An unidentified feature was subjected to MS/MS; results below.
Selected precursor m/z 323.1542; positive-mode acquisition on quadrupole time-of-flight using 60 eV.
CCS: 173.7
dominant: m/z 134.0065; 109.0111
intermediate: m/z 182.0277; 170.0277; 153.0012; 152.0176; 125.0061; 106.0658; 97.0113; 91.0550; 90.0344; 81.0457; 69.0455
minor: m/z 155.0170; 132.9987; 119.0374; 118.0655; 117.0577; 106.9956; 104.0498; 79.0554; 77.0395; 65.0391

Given [M+H]+, one obtains M = 323.1542 - 1.0073 = 322.1469 Da.
Even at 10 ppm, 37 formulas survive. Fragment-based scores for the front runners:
C15H22N4O2S +1.8 ppm, 100%
C12H21ClF2N6 -4.7 ppm, 82%
C12H20F2N4O4 +5.2 ppm, 95%
C17H20F2N2O2 -7.3 ppm, 95%
Formula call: C15H22N4O2S | +1.8 ppm | RDBE 7
Which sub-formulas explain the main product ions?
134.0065 C7H4NS+, loss of C8H19N3O2
125.0061 C6H5OS+, loss of C9H18N4O
109.0111 C6H5S+, loss of C9H18N4O2
91.0550 C7H7+, loss of C8H16N4O2S; benzyl/tropylium
81.0457 C4H5N2+, loss of C11H18N2O2S
Substructure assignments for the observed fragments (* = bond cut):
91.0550 *Cc1ccccc1*
81.0457 *Cc1ncc[nH]1
Hence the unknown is CC(C)(C)NS(=O)(=O)c1ccccc1CNCc1ncc[nH]1, corresponding to C15H22N4O2S.
